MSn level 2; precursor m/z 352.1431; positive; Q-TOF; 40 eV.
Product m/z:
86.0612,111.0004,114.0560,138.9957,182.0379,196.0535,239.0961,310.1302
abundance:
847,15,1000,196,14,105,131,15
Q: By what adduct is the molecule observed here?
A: [M+H]+
Q: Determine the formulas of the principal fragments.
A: 138.9957 C7H4ClO+, 114.0560 C5H8NO2+, 86.0612 C4H8NO+
Q: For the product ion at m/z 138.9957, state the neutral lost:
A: C10H19N3O2
Q: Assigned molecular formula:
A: C17H22ClN3O3
Q: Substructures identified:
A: amide, benzene ring, aryl chloride
Q: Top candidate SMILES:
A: CC(=O)N(C)CC(=O)N1CCCN(C(=O)c2ccc(Cl)cc2)CC1
